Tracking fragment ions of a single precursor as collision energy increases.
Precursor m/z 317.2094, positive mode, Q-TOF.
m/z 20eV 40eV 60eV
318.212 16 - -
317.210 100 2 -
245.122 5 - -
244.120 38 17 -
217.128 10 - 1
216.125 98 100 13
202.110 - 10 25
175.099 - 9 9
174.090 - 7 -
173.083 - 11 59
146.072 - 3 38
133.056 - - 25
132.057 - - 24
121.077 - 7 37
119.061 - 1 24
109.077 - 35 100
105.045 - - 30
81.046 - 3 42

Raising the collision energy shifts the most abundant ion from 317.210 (C16H25N6O+) to 109.077 (C6H9N2+).
- which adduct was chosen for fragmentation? [M+H]+
- Exercise: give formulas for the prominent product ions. 244.120 C12H14N5O+; 216.125 C11H14N5+; 202.110 C10H12N5+; 173.083 C9H9N4+; 132.057 C7H6N3+; 109.077 C6H9N2+; 105.045 C6H5N2+; 81.046 C4H5N2+
- Molecular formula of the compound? C16H24N6O
- Compound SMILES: n1c(N(C)CC(=O)N(CC)CC)cncc1-n1nc(C)cc1C
- Compound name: 2-{[6-(3,5-dimethyl-1H-pyrazol-1-yl)pyrazin-2-yl](methyl)amino}-N,N-diethylacetamide
